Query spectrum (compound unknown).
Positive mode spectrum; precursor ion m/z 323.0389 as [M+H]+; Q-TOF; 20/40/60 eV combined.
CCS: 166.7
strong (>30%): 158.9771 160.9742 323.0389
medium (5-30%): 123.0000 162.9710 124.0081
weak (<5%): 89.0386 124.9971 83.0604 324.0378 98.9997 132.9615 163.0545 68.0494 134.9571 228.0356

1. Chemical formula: C12H16Cl2N2O2S
2. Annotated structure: CS(=O)(=O)NC1CCN(Cc2cc(Cl)ccc2Cl)C1
